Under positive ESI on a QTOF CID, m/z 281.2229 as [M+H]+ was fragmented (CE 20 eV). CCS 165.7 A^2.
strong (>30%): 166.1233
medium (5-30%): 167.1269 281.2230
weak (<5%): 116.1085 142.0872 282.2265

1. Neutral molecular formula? C16H28N2O2
2. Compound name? 1-(4-methoxypiperidine-1-carbonyl)-1-azaspiro[4.5]decane
3. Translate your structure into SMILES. COC1CCN(C(=O)N2CCCC23CCCCC3)CC1
